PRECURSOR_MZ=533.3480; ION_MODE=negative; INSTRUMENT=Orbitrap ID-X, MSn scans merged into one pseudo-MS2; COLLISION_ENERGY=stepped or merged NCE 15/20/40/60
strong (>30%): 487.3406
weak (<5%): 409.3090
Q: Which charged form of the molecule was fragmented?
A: [M+HCOO]-
Q: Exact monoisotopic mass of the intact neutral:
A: 488.3502
Q: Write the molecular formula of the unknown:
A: C30H48O5
Q: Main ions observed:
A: 487.3406 C30H47O5-
Q: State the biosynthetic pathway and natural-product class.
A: Terpenoids; Triterpenoids
Q: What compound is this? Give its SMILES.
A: CC1CCC2(C(=O)O)CCC3(C)C(=CCC4C5(C)CC(O)C(O)C(C)(CO)C5CCC43C)C2C1C
